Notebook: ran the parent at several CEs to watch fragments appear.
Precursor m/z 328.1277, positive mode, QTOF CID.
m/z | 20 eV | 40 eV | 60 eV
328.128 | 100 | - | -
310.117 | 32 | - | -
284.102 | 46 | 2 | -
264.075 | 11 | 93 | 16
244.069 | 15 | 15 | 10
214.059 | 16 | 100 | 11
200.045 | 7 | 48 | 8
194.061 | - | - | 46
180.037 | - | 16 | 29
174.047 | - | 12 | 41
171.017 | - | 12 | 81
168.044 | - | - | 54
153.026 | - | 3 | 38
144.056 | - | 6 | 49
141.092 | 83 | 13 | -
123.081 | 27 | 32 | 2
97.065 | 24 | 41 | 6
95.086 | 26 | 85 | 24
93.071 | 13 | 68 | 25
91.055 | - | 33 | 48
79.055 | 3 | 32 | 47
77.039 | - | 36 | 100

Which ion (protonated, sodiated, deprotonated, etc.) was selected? [M+H]+. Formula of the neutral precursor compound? C15H16F3N3O2. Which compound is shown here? 2-({2,6-dioxaspiro[4.5]decan-9-yl}amino)-6-(trifluoromethyl)pyridine-3-carbonitrile. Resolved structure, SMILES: N#Cc1ccc(C(F)(F)F)nc1NC1CCOC2(CCOC2)C1.
